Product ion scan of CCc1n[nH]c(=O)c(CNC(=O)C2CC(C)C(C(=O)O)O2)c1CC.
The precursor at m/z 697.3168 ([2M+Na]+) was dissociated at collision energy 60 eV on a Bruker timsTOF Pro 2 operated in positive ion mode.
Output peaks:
mz 360.153 abund 1000 C16H23N3NaO5+; mz 332.158 abund 86 C15H23N3NaO4+; mz 205.120 abund 33;
mz 204.110 abund 938 C9H15N3NaO+; mz 187.086 abund 27; mz 175.058 abund 67;
mz 84.081 abund 52 C5H10N+
